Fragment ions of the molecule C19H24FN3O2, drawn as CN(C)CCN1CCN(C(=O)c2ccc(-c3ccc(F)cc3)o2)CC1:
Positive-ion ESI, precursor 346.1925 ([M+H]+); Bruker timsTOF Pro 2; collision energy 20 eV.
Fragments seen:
30-100%: m/z 301.1351 346.1929
5-30%: m/z 72.0810 189.0354
0-5%: m/z 258.0929
